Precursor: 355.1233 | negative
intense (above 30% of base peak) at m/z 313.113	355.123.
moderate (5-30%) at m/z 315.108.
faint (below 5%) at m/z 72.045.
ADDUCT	[M-H]-
FORMULA	C17H22ClFN2O3
FRAGMENTS	313.113 C15H19ClFN2O2-
NEUTRAL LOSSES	C2H2O (ketene) to 313.113
RDBE	7
SMILES	N1(Cc2ccc(F)cc2Cl)CCCC(N(CC(=O)O)C(C)=O)CC1
INSTRUMENT	Bruker timsTOF Pro 2
COLLISION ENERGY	20/40/60 eV combined
CCS	182.7
